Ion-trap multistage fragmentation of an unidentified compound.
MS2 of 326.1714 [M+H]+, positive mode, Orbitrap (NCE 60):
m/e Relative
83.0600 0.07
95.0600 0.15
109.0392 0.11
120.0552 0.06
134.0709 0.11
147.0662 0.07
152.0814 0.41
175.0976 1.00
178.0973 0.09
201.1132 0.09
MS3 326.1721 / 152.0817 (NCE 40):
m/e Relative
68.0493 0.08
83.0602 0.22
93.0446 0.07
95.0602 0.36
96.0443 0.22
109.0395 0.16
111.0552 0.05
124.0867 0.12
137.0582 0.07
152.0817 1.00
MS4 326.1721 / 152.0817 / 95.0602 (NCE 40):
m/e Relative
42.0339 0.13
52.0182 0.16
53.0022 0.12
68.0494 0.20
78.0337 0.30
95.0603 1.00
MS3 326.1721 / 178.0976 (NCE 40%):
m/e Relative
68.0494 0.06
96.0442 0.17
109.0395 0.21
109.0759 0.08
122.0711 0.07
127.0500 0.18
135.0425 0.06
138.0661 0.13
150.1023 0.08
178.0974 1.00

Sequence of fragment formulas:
C16H20N7O+, minus C9H10N4 gives C7H10N3O+, minus C2H3NO gives C5H7N2+
C16H20N7O+, minus C7H8N4 gives C9H12N3O+
1. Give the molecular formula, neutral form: C16H19N7O
2. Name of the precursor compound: 4-methoxy-2-(4-{2-methylpyrazolo[1,5-a]pyrazin-4-yl}piperazin-1-yl)pyrimidine
3. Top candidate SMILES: COc1ccnc(N2CCN(c3nccn4nc(C)cc34)CC2)n1
